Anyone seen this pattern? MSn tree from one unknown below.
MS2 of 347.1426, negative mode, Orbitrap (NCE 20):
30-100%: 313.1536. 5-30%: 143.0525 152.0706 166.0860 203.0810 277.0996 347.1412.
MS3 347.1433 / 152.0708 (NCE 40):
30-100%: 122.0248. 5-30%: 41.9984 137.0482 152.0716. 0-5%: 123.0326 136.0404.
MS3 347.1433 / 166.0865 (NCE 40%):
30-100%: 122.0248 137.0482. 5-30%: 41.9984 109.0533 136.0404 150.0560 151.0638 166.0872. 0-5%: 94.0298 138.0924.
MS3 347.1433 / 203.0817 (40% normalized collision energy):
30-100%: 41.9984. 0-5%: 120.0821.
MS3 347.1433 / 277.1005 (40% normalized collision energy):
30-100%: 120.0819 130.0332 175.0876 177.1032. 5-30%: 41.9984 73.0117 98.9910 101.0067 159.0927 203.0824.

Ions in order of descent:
C18H23N2O3S-, minus C10H13NOS gives C8H10NO2-
C18H23N2O3S-, minus C9H11NOS gives C9H12NO2-
C18H23N2O3S-, minus C7H12OS gives C11H11N2O2-
C18H23N2O3S-, minus C4H6O gives C14H17N2O2S-
- Which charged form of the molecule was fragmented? [M-H]-
- Molecular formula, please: C18H24N2O3S
- Can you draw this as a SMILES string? CCC1SC(CC)C(=O)N(CC(=O)Nc2cccc(C)c2C)C1=O
